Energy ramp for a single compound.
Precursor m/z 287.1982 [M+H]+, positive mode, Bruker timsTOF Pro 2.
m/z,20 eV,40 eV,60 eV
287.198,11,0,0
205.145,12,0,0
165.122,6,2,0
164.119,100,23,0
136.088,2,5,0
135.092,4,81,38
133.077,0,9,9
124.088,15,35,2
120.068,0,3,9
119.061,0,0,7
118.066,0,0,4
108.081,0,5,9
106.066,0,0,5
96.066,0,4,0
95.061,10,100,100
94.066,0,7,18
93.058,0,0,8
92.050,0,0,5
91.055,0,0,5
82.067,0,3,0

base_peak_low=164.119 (C9H14N3+); base_peak_high=95.061 (C5H7N2+)
Formula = C15H22N6
Smiles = Cc1nnc(CN2CCCC2c2cnn(C)c2)n1C1CC1
